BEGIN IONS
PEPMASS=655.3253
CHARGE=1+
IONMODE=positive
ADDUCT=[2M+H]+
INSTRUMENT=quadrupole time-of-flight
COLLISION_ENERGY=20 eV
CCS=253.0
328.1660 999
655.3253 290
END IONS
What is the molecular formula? C18H21N3O3. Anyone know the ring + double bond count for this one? 10.
